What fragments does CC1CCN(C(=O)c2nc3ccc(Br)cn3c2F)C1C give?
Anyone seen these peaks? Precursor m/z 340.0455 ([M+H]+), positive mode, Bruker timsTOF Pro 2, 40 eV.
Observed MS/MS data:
| m/z | rel. int. | ion |
|---|---|---|
| 212.946 | 12 | C7H3BrFN2+ |
| 240.941 | 100 | C8H3BrFN2O+ |
| 258.953 | 6 |  |
| 269.968 | 2 | C9H6BrFN3O+ |
CCS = 165.2
